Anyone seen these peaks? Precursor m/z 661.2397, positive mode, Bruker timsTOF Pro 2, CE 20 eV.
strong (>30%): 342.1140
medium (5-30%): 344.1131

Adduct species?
[2M+Na]+
Q: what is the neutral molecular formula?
C17H21NO3S
Which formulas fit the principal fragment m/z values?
342.1140 C17H21NNaO3S+
